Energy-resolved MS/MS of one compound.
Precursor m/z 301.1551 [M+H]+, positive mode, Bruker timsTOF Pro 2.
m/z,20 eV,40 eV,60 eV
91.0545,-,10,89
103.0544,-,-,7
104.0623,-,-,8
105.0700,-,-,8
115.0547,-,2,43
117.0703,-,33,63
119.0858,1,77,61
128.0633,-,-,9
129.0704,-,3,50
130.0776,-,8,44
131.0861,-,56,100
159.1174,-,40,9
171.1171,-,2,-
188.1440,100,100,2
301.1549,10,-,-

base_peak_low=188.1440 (C13H18N+); base_peak_high=131.0861 (C10H11+)
1. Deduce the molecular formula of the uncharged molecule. C17H20N2O3
2. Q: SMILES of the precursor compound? CCc1ccc(C2CCN(Cc3nc(C(=O)O)co3)C2)cc1
